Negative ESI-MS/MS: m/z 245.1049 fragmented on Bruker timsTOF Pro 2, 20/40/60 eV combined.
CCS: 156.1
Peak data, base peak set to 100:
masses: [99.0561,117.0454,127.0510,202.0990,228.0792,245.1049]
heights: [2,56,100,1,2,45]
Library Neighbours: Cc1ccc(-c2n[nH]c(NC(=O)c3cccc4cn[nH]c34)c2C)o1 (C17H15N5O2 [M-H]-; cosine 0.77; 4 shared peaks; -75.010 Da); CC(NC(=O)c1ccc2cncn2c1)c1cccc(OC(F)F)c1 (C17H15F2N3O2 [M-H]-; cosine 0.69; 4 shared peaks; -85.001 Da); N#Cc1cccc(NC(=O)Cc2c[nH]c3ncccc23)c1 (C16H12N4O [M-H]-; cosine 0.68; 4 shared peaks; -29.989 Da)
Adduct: [M-H]-
Formula: C12H14N4O2
Fragments: 127.0510 C5H7N2O2-; 117.0454 C7H5N2-
Smiles: CCC(NC(=O)c1cnc2ccccn12)C(N)=O
